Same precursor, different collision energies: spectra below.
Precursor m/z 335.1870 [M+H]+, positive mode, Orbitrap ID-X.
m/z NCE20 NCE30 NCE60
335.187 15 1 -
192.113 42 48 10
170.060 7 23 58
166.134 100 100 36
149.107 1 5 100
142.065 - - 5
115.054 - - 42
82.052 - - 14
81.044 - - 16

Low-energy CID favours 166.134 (C9H16N3+), whereas high-energy CID favours 149.107 (C9H13N2+).
fragments	192.113 C10H14N3O+; 170.060 C11H8NO+; 166.134 C9H16N3+; 149.107 C9H13N2+; 82.052 C4H6N2+; 81.044 C4H5N2+
formula	C20H22N4O
smiles	c1cc(-c2ccccc2)[nH]c1C(=O)N1CCC(Cc2ncc[nH]2)CC1
name	4-[(1H-imidazol-2-yl)methyl]-1-(5-phenyl-1H-pyrrole-2-carbonyl)piperidine
